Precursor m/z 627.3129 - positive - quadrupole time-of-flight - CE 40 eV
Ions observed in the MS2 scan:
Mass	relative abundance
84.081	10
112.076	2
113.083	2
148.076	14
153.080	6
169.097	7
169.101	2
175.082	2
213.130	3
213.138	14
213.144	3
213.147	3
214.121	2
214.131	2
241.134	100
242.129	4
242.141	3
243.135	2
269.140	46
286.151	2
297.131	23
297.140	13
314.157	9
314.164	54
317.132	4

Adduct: [2M+H]+. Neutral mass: 313.1539. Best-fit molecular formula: C16H19N5O2. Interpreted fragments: 269.140 C15H17N4O+; 242.141 C13H16N5+; 169.097 C8H13N2O2+; 84.081 C5H10N+. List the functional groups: amide; benzene ring. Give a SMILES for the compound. NC(=O)C1(NC(=O)Cn2cc(-c3ccccc3)nn2)CCCC1.
